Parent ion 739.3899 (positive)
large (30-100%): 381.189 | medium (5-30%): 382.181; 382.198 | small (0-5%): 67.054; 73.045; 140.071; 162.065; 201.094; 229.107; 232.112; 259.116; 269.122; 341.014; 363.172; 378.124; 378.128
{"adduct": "[2M+Na]+", "formula": "C19H26N4O3", "precursor_ion": "C38H52N8NaO6+", "name": "3-(2,3-dimethylphenoxy)-1-[(3S,4S)-3-methoxy-4-(1-methyl-1H-1,2,3-triazol-4-yl)pyrrolidin-1-yl]propan-1-one", "smiles": "COC1CN(C(=O)CCOc2cccc(C)c2C)CC1c1cn(C)nn1", "instrument": "Bruker timsTOF Pro 2", "collision_energy": "60 eV", "ccs": "264.4"}
